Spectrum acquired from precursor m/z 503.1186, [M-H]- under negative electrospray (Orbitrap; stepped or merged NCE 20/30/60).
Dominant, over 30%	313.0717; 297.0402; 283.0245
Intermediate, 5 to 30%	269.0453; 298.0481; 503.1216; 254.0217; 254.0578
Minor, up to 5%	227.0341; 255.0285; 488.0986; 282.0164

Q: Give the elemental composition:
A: C24H24O12
Q: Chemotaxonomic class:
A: Phenylpropanoids and polyketides / Flavonoids
Q: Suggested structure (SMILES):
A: COC(=O)C1OC(Oc2cc3oc(-c4ccc(OC)cc4)cc(=O)c3c(O)c2OC)C(O)C(O)C1O
Q: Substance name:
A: Comanthosid A
Q: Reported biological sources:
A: Comanthosphace japonica
